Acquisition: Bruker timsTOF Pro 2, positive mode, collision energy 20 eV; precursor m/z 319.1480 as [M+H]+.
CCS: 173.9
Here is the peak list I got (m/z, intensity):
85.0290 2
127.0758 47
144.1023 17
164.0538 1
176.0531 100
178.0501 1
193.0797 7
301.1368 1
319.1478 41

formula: C17H22N2O2S
smiles: C1CCOC1CCC(=O)NCC(C)c1nc2ccccc2s1
